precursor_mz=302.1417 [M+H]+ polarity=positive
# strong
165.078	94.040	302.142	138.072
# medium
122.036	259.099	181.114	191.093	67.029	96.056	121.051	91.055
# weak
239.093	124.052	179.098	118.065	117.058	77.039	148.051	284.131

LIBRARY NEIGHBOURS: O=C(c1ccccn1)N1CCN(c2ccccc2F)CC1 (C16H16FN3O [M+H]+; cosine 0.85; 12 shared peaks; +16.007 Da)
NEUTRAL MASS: 301.1339
FORMULA: C15H16FN5O
SMILES: Nc1nccnc1C(=O)N1CCN(c2ccccc2F)CC1
INSTRUMENT: Bruker timsTOF Pro 2
COLLISION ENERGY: stepped 20/40/60 eV
CCS: 169.0
